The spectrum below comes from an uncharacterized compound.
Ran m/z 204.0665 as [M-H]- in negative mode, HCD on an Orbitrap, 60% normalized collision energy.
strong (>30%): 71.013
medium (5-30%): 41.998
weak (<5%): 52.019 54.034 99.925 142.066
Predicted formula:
C11H11NO3
SMILES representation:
O=C(O)C1CCN1C(=O)c1ccccc1
